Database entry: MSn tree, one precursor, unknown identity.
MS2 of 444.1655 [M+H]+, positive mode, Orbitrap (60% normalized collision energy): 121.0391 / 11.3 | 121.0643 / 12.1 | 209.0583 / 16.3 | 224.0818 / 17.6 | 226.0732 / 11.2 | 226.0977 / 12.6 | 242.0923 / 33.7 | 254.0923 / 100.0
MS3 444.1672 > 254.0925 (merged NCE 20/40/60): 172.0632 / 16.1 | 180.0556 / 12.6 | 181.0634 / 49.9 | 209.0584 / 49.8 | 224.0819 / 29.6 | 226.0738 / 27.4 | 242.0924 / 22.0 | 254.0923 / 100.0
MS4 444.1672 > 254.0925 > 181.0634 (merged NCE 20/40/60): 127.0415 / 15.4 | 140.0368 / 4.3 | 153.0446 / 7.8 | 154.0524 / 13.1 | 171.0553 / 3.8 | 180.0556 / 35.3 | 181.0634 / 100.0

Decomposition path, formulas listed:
C24H22N5O4+ -(C10H10N2O2)-> C14H12N3O2+ -(C3H5O2)-> C11H7N3+
Formula	C24H21N5O4
Smiles	CCOc1cccc(-c2noc(Cn3ccn4nc(-c5cccc(OC)c5)cc4c3=O)n2)c1
Name	5-{[3-(3-ETHOXYPHENYL)-1,2,4-OXADIAZOL-5-YL]METHYL}-2-(3-METHOXYPHENYL)-4H,5H-PYRAZOLO[1,5-A]PYRAZIN-4-ONE
